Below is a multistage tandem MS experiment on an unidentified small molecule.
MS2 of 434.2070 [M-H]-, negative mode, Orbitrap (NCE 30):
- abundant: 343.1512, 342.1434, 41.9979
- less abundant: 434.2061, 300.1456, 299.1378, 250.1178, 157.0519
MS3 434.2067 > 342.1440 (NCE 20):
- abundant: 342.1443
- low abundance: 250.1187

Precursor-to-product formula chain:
C25H28N3O4- -(C7H8)-> C18H20N3O4-
{"formula": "C25H29N3O4", "smiles": "CC(C)OCCCN1CC2=C(C1=O)C(c1ccc(OCc3ccccc3)cc1)NC(=O)N2"}
